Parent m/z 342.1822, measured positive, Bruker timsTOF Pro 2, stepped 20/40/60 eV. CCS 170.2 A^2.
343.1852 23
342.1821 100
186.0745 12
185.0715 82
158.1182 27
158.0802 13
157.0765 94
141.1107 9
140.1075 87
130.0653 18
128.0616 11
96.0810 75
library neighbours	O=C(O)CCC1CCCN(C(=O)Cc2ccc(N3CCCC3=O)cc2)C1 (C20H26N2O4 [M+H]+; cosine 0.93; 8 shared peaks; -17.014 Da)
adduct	[M+H]+
neutral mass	341.1739
candidate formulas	C12H23N9OS (+0.9 ppm), C19H23N3O3 (+2.9 ppm), C9H21F6N7 (-3.9 ppm); 41 CHNOPSFCl formulas within 10 ppm
formula	C19H23N3O3
fragments	185.0715 C11H9N2O+, 158.1182 C8H16NO2+, 157.0765 C10H9N2+, 140.1075 C8H14NO+, 130.0653 C9H8N+, 96.0810 C6H10N+
smiles	O=C(O)CCC1CCCN(C(=O)Cc2ccc(-n3cccn3)cc2)C1
